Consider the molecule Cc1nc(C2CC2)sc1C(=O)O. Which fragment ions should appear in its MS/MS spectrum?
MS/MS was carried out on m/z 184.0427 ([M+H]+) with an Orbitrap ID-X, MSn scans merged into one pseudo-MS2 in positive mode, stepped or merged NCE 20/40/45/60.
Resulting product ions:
#mass/charge	Abund
44.979	0.074
68.049	0.030
70.995	0.029
72.003	0.050
73.010	0.050
112.021	0.054
140.053	0.134
184.043	1.000
